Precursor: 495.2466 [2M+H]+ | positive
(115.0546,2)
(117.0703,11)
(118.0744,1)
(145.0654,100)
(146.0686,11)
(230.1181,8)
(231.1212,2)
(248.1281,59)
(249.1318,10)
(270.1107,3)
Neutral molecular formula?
C14H17NO3
Interpreted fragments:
248.1281 C14H18NO3+, 145.0654 C10H9O+, 117.0703 C9H9+
Predicted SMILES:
CC(CNC(=O)c1cccc2c1CCC2)C(=O)O
Instrument:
Bruker timsTOF Pro 2
Which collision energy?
20/40/60 eV combined
